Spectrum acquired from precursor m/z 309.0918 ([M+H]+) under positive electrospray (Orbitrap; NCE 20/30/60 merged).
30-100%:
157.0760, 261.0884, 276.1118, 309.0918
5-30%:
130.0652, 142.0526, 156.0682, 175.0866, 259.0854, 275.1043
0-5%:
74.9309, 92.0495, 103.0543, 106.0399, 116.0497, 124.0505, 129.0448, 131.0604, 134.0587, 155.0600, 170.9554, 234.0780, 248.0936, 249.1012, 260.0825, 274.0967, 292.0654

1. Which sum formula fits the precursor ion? C15H13N6S+
2. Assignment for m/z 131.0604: C8H7N2+
3. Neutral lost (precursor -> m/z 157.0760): C5H4N4S
4. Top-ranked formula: C15H12N6S
5. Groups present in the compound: thioether; benzene ring; imidazole; pyrimidine
6. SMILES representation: Cc1nc2ccccc2nc1CSc1ncnc2nc[nH]c12
